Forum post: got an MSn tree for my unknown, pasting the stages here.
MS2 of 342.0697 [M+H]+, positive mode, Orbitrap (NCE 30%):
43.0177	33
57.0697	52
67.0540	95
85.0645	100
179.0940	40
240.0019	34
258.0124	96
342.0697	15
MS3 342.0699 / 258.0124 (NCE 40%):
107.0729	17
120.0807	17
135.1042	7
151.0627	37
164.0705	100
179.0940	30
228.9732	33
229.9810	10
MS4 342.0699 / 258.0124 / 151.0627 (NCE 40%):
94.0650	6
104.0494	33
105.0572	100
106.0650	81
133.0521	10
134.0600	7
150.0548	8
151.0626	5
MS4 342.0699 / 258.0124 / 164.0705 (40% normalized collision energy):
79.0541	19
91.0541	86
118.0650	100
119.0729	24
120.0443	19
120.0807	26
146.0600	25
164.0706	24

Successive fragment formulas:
C15H21BrNO3+, minus C5H8O gives C10H13BrNO2+
Question: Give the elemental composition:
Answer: C15H20BrNO3
Question: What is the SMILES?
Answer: CCN(c1cc(Br)cc(C(=O)O)c1C)C1CCOCC1
